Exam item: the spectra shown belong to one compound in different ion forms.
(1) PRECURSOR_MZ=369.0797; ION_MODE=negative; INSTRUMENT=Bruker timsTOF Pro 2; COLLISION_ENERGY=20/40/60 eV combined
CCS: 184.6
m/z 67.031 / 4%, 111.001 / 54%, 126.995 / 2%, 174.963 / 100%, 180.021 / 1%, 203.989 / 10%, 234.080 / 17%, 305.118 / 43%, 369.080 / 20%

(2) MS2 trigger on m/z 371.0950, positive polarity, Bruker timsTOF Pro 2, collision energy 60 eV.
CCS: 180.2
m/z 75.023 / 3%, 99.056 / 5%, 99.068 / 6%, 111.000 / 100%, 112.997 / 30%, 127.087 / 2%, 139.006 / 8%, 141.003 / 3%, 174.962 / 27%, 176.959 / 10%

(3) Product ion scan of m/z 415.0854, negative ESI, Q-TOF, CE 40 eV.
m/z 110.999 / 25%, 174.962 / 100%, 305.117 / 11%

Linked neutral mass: 370.0870 from 369.0797 as [M-H]-, 370.0877 from 371.0950 as [M+H]+, 370.0872 from 415.0854 as [M+HCOO]-
{"formula": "C15H19ClN4O3S", "fragments": "from the [M+HCOO]- precursor, 174.962 C6H4ClO2S-, 110.999 C6H4Cl-", "smiles": "CN(CC(=O)NCCCn1ccnc1)S(=O)(=O)c1ccc(Cl)cc1"}
